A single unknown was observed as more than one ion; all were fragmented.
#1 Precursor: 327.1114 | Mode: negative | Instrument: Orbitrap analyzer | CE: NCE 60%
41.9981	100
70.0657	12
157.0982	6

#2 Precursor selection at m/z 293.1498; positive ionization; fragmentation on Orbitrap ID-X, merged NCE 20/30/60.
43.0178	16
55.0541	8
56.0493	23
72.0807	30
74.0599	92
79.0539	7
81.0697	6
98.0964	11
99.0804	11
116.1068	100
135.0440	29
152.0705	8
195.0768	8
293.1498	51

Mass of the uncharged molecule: 292.1420 from 327.1114 as [M+Cl]-; 292.1425 from 293.1498 as [M+H]+.
Based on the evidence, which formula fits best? C15H20N2O4. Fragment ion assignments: from the [M+Cl]- precursor, 157.0982 C7H13N2O2-, 70.0657 C4H8N-, 41.9981 CNO-. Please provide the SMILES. N(C(=O)NCc1cccc(C(=O)O)c1)C1CC(C)OC1C.
